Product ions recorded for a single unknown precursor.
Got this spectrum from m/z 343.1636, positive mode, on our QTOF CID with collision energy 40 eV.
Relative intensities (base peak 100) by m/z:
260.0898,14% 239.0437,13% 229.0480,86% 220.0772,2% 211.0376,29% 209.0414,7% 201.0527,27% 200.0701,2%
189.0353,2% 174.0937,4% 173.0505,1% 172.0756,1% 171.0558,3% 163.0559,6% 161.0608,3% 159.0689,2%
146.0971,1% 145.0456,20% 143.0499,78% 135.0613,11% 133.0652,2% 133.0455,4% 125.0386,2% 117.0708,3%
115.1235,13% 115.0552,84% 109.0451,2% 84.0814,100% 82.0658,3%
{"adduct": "[M+H]+", "formula": "C17H21F3N2O2", "groups": "amide, secondary amine, benzene ring, piperidine, trifluoromethyl", "smiles": "CN(C(=O)C1CC1c1ccccc1OC(F)(F)F)C1CCNCC1", "name": "N-methyl-N-(piperidin-4-yl)-2-[2-(trifluoromethoxy)phenyl]cyclopropane-1-carboxamide"}
